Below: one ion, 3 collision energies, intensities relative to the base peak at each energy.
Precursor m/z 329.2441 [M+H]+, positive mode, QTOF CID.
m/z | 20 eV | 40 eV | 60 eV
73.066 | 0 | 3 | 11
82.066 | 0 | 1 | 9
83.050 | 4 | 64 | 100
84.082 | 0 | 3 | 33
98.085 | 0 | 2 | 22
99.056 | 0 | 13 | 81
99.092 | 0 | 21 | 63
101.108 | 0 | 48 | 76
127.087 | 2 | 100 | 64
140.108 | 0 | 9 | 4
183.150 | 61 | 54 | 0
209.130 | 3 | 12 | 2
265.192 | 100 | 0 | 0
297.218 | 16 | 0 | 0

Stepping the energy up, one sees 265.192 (C15H25N2O2+) lose its lead to 83.050 (C5H7O+).
Formula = C17H32N2O4
Smiles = C1CCN(C(=O)CC(C)(C)OC)CCN1C(=O)CC(C)(C)OC
